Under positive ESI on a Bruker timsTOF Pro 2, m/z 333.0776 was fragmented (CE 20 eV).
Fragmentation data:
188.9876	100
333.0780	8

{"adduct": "[M+H]+", "neutral_mass": "332.0694", "precursor_ion": "C14H19Cl2N2O3+", "formula": "C14H18Cl2N2O3", "rdbe": "6", "groups": "amide, methoxy, tertiary amine, benzene ring, morpholine, aryl chloride", "name": "(2R,3S)-4-[(2,5-dichloro-4-methoxyphenyl)methyl]-2-methylmorpholine-3-carboxamide", "smiles": "COc1cc(Cl)c(CN2CCOC(C)C2C(N)=O)cc1Cl"}
